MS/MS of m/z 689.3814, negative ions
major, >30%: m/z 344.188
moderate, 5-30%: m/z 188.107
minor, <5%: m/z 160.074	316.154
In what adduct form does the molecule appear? [2M-H]-
Monoisotopic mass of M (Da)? 345.1940
Empirical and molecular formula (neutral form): C20H27NO4
Which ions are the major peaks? 344.188 C20H26NO4-; 188.107 C12H14NO-
Best-matching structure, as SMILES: Cc1ccccc1C1(C(=O)NCC(C(=O)O)C2CCOCC2)CCC1
Which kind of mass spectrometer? Bruker timsTOF Pro 2
Energy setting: 60 eV
CCS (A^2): 257.7
